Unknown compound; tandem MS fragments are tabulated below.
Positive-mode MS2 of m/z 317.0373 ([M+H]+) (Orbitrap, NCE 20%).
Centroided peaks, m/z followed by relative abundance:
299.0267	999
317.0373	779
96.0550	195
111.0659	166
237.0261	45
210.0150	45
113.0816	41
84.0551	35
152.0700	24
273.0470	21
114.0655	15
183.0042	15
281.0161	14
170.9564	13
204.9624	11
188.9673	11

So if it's [M+H]+, the molecule itself is 317.0373 - 1.0073 = 316.0300 Da.
5 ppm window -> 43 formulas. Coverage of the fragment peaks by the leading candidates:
C10H12N4O4S2 +0.1 ppm, 100%
C8H12ClF2N4O3P -1.1 ppm, 96%
C9H10FN6O2PS -2.3 ppm, 99%
C10H10ClFN6OS -2.9 ppm, 97%
Evidence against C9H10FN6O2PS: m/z 170.9564 is matched only by C6H3O2S2+ from C10H12N4O4S2.
C10H12N4O4S2 explains the most fragment signal, so it is taken as the formula (+0.1 ppm, 7 rings plus double bonds).
Top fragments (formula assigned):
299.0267 C10H11N4O3S2+, loss of water (H2O)
113.0816 C4H9N4+, loss of C6H4O4S2
111.0659 C4H7N4+, loss of C6H6O4S2
96.0550 C4H6N3+, loss of C6H7NO4S2
84.0551 C3H6N3+, loss of C7H7NO4S2
Substructures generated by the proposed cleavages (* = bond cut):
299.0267 *C(=O)c1scc(C)c1S(=O)(=O)NCc1nncn1C
113.0816 *NCc1nncn1C
111.0659 *NCc1nncn1C
96.0550 *Cc1nncn1C
ID: Cc1csc(C(=O)O)c1S(=O)(=O)NCc1nncn1C  FORMULA: C10H12N4O4S2
